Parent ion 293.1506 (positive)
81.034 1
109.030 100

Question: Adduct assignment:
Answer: [M+H]+
Question: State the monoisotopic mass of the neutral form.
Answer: 292.1423
Question: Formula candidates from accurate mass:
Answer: C13H25O5P (-2.2 ppm), C15H20N2O4 (+3.5 ppm), C12H24N2O4S (-8.1 ppm), C8H17FN8O3 (+8.8 ppm); 24 CHNOPSFCl formulas within 10 ppm
Question: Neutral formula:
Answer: C15H20N2O4
Question: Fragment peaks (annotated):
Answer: 109.030 C6H5O2+
Question: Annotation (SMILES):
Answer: C1COCCC12CN(C(=O)CNC(=O)c1ccoc1C)C2
Question: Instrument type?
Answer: Bruker timsTOF Pro 2
Question: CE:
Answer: 60 eV
Question: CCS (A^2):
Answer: 172.7
